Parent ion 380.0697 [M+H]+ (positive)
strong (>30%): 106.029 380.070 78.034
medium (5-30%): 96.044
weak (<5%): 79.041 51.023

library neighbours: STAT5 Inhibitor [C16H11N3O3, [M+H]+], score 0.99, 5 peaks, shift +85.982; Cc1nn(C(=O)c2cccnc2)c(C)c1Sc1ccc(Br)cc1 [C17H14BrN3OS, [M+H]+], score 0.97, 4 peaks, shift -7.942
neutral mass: 379.0627
candidate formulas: C19H13N3O4S (-0.7 ppm), C15H17F3NO3PS (+1.4 ppm), C16H11F2N3O6 (+2.2 ppm), C11H12ClF6N5O (-2.7 ppm), C14H13F4N3O3S (+2.8 ppm); 78 CHNOPSFCl formulas within 5 ppm
formula: C19H13N3O4S
fragments: 106.029 C6H4NO+; 96.044 C5H6NO+; 79.041 C5H5N+; 78.034 C5H4N+
smiles: n1cccc(C(=O)Oc2ccc(NC3=NS(=O)(=O)c4ccccc43)cc2)c1
instrument: Orbitrap ID-X
collision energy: stepped or merged NCE 20/45/60
